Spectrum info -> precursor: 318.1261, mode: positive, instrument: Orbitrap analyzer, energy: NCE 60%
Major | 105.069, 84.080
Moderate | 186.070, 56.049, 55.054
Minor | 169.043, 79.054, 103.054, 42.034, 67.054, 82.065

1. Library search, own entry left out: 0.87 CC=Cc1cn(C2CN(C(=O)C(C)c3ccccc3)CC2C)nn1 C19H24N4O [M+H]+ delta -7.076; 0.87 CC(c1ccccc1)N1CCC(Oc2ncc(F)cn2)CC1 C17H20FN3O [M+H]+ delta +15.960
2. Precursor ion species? [M+H]+
3. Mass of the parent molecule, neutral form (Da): 317.1198
4. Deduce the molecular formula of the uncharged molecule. C16H19N3O2S
5. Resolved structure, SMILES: Cc1cccc(CC(=O)N2CCC(Oc3nncs3)CC2)c1
